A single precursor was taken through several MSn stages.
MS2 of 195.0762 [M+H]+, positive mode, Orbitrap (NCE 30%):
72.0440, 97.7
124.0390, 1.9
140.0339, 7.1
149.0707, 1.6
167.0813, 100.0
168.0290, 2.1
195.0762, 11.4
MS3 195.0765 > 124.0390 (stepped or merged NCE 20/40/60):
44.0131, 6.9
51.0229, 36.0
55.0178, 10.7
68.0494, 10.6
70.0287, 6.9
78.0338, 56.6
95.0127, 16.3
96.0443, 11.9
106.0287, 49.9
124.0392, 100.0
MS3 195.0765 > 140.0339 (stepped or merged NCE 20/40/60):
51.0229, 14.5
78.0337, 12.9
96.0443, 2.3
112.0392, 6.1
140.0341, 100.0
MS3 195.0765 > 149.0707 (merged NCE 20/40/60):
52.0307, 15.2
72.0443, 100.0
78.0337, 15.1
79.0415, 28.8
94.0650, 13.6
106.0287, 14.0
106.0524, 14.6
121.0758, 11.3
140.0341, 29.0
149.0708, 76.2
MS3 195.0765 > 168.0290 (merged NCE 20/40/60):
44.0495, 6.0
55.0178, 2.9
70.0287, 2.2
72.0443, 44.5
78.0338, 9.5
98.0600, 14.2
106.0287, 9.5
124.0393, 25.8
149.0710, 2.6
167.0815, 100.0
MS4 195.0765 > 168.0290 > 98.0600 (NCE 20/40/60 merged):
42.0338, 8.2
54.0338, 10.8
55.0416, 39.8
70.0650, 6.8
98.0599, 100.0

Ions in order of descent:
C9H11N2O3+ -(C3H5NO)-> C6H6NO2+
C9H11N2O3+ -(C3H5N)-> C6H6NO3+
C9H11N2O3+ -(CH2O2)-> C8H9N2O+
Formula: C9H10N2O3
Smiles: CN(C)C(=O)c1ccc(C(=O)O)nc1
